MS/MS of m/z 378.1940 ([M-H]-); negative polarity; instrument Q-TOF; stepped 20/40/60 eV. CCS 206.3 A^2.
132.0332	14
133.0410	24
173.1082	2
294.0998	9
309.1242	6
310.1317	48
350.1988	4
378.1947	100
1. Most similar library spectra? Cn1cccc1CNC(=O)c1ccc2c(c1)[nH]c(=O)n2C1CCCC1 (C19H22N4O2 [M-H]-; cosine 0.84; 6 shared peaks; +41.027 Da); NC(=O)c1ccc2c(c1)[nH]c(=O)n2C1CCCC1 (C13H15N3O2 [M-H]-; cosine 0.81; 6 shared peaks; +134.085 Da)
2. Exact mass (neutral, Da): 379.2008
3. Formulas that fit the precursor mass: C21H25N5O2 (+1.2 ppm), C17H33NO6S (-4.2 ppm), C18H35ClNO3P (-8.0 ppm); 43 CHNOPSFCl formulas within 10 ppm
4. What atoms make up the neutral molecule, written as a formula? C21H25N5O2
5. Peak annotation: 350.1988 C20H24N5O-, 310.1317 C16H16N5O2-, 309.1242 C16H15N5O2-, 294.0998 C15H12N5O2-, 133.0410 C7H5N2O-
6. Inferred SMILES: CN(C)c1cc(CNC(=O)c2ccc3c(c2)[nH]c(=O)n3C2CCCC2)ccn1
7. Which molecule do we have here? 1-cyclopentyl-N-{[2-(dimethylamino)pyridin-4-yl]methyl}-2-oxo-2,3-dihydro-1H-1,3-benzodiazole-5-carboxamide
